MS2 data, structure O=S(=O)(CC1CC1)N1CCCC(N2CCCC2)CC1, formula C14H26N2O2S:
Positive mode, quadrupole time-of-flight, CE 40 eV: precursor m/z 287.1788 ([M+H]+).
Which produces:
70.065 2
72.082 4
84.083 6
96.082 37
97.090 32
98.097 100
110.097 12
111.105 3
124.112 11
128.055 4
152.144 47
153.019 2
162.059 31
Collision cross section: 161.0
